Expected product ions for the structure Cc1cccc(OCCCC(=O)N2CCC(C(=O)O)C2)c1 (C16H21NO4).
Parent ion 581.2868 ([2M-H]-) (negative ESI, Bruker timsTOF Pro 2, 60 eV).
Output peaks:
# m/z | rel_int | ion
84.044 | 0.033 | C4H6NO-
107.051 | 1.000 | C7H7O-
114.056 | 0.593 | C5H8NO2-
182.081 | 0.087 | C9H12NO3-
290.143 | 0.100 | C16H20NO4-
